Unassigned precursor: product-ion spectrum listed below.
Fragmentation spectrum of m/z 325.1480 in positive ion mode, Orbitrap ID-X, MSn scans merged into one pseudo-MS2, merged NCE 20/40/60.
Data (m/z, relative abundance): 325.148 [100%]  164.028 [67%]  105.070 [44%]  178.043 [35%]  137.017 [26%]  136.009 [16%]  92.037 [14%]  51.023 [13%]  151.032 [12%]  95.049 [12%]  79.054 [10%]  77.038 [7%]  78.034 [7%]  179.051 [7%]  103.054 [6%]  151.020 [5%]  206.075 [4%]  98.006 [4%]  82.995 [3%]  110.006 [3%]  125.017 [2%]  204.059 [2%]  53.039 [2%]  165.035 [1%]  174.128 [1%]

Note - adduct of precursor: [M+H]+. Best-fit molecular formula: C18H20N4S. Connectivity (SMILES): C(CN1CCN(c2nc3cnccc3s2)CC1)c1ccccc1.
